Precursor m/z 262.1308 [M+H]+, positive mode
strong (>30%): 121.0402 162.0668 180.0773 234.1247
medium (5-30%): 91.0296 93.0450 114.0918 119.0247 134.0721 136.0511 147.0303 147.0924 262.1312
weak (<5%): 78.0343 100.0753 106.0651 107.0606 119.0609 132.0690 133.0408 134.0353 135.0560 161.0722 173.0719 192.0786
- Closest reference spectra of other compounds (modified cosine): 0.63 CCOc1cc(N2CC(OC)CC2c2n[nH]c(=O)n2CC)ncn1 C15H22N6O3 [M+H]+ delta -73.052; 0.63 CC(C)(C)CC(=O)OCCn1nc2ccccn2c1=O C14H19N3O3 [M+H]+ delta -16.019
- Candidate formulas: C9H16FN5O3 (-0.7 ppm), C12H15N5O2 (+3.6 ppm), C6H17F2N5O4 (-5.1 ppm), C7H16ClN9 (+6.9 ppm), C9H19N5O2S (-9.3 ppm); 12 CHNOPSFCl formulas within 10 ppm
- Write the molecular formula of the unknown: C12H15N5O2
- Can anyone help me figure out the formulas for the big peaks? 147.0303 C6H3N4O+, 114.0918 C6H12NO+
- SMILES: CC1CCOCCN1C(=O)c1cccn2nnnc12
- Compound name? 5-methyl-4-{[1,2,3,4]tetrazolo[1,5-a]pyridine-8-carbonyl}-1,4-oxazepane
- Instrument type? Bruker timsTOF Pro 2
- Which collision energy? 20 eV
